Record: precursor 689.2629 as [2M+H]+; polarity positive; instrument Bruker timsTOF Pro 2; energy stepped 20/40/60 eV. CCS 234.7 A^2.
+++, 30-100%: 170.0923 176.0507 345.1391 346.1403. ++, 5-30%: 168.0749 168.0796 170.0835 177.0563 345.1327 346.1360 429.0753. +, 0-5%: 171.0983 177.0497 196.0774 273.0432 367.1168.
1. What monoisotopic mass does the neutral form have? 344.1285
2. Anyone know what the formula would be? C17H17FN4O3
3. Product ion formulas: 176.0507 C10H7FNO+; 170.0923 C7H12N3O2+; 168.0749 C7H10N3O2+
4. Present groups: amide; benzene ring; indole; morpholine; aryl fluoride
5. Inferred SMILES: Cc1nnc(C2CN(C(=O)c3cc4c(C)cc(F)cc4[nH]3)CCO2)o1
